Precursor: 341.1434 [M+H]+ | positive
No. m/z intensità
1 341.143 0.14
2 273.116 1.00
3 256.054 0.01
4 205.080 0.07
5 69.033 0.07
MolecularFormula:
C18H20N4OS
Give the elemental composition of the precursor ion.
C18H21N4OS+
Write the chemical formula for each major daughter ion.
273.116 C14H17N4S+, 205.080 C11H13N2S+, 69.033 C4H5O+
If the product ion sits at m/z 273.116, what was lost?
C4H4O
Which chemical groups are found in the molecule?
amide, benzene ring, pyrazole, thiazole
Q: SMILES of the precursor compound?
Cc1cc(C)c2nc(N(CCn3cccn3)C(=O)C3CC3)sc2c1
Which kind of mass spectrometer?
Orbitrap ID-X
CE:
NCE 20
